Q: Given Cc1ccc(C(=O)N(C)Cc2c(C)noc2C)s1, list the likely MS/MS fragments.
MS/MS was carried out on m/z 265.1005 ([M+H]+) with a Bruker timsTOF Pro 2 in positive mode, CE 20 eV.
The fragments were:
68.050	7
82.065	3
110.060	45
125.006	100
138.037	17
156.048	37
168.049	4
222.059	4
224.075	6
265.101	22
CCS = 160.0
